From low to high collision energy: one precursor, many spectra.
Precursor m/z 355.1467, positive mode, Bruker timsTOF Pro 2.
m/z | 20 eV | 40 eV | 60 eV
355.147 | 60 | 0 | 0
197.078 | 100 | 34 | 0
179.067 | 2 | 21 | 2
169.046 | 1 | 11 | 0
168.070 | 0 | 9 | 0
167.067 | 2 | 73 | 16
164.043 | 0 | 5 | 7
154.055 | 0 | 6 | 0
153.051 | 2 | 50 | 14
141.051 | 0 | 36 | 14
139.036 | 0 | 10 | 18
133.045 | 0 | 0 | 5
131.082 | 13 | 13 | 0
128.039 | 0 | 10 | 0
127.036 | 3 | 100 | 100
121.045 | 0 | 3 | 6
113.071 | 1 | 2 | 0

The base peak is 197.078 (C11H11F2O+) when the collision energy is low and 127.036 (C7H5F2+) when it is high.
1. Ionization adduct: [M+H]+
2. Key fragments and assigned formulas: 197.078 C11H11F2O+, 179.067 C11H9F2+, 169.046 C9H7F2O+, 167.067 C10H9F2+, 153.051 C9H7F2+, 141.051 C8H7F2+, 139.036 C8H5F2+, 131.082 C5H11N2O2+
3. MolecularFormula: C17H20F2N2O4
4. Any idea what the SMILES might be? NC(=O)C1(O)CCN(C(=O)C2(c3ccc(F)cc3F)CCOCC2)C1
